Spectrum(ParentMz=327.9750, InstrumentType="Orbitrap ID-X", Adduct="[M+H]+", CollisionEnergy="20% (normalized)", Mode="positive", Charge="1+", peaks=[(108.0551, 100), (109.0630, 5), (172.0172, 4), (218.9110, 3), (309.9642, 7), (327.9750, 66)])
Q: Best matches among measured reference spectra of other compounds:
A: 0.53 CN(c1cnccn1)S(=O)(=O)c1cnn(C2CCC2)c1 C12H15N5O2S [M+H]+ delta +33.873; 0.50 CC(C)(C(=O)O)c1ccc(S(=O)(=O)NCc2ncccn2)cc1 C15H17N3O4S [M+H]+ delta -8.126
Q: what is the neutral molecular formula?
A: C11H10BrN3O2S
Q: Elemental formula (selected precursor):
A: C11H11BrN3O2S+
Q: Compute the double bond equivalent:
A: 8
Q: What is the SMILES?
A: O=S(=O)(NCc1cccnn1)c1ccccc1Br
